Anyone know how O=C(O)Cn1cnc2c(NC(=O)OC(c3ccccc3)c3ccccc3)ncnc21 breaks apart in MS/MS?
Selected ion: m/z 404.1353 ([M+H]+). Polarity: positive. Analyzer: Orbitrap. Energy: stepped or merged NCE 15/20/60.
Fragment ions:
152.0616 20
165.0696 23 C13H9+
166.0773 8 C13H10+
167.0855 100 C13H11+
360.1459 4 C20H18N5O2+
